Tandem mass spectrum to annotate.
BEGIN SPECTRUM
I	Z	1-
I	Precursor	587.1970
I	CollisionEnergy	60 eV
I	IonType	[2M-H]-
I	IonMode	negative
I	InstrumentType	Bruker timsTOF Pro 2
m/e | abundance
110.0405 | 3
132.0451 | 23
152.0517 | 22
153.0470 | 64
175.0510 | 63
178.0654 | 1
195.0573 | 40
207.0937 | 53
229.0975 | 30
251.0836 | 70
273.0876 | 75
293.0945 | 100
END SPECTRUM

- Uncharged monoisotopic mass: 294.1016
- Write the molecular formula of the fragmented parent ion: C28H29F2N4O8-
- Which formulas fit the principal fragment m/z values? 293.0945 C14H14FN2O4-, 273.0876 C14H13N2O4-, 251.0836 C12H12FN2O3-
- What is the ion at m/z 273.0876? C14H13N2O4-
- Molecular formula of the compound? C14H15FN2O4
- Total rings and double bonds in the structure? 8
- functional_groups: carboxylic acid, amide, benzene ring, aryl fluoride
- Resolved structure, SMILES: CC(=O)Nc1cc(C(=O)NCC2(C(=O)O)CC2)ccc1F
- What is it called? 1-{[(3-acetamido-4-fluorophenyl)formamido]methyl}cyclopropane-1-carboxylic acid
